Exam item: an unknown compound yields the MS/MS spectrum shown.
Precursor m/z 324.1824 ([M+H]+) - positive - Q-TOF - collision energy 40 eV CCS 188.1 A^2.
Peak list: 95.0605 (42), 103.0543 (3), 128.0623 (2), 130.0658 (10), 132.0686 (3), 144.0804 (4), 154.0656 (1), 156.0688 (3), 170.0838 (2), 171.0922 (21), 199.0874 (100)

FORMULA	C18H21N5O
SMILES	Cc1cc(C)n(-c2ccc(C(=O)N(C)Cc3nccn3C)cc2)n1
